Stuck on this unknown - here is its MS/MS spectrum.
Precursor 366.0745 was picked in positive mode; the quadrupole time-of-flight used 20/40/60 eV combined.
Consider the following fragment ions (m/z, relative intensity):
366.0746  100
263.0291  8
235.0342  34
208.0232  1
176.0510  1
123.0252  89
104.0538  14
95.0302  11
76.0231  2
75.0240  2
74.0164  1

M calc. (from [M+H]+): 366.0745 - 1.0073 = 365.0672 Da
Taking C16H16FN3O2S2 from the 132 candidates at 10 ppm (+1.2 ppm error, RDBE 10).
Breaking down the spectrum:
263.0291 C12H8FN2O2S+, loss of C4H9NS
235.0342 C11H8FN2OS+, loss of C5H9NOS
123.0252 C7H4FO+, loss of C9H13N3OS2
104.0538 C4H10NS+, loss of C12H7FN2O2S
95.0302 C6H4F+, loss of C10H13N3O2S2
Substructure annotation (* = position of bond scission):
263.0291 *C(=O)Cc1csc(NC(=O)c2ccccc2F)n1
235.0342 *Cc1csc(NC(=O)c2ccccc2F)n1
123.0252 *C(=O)c1ccccc1F
104.0538 *N1CCSCC1
Structure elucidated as c1cccc(F)c1C(=O)Nc1nc(CC(=O)N2CCSCC2)cs1; its formula is C16H16FN3O2S2.
